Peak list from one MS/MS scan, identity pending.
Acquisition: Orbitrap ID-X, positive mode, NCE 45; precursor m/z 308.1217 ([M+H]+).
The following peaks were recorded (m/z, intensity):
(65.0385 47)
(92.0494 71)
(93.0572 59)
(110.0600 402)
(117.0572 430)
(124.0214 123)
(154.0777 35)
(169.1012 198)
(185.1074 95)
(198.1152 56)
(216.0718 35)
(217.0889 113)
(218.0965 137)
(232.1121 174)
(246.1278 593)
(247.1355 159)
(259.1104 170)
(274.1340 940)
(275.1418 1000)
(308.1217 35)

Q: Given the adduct [M+H]+, what is the neutral mass? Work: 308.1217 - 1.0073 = 307.1144 Da.
16 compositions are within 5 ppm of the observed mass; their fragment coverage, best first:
C18H17N3S +0.3 ppm, 92%
C8H15F2N9S +1.6 ppm, 89%
C10H18F5N3S +0.9 ppm, 68%
With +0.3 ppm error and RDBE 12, C18H17N3S fits the fragments better than the alternatives.
Taking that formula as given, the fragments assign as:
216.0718 C12H12N2S+, loss of C6H6N
185.1074 C12H13N2+, loss of C6H5NS
124.0214 C6H6NS+, loss of C12H12N2
93.0572 C6H7N+, loss of C12H11N2S
92.0494 C6H6N+, loss of C12H12N2S
All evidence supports C18H17N3S with the connectivity CCc1ccc(-c2ccc(SCc3ccccn3)nn2)cc1.
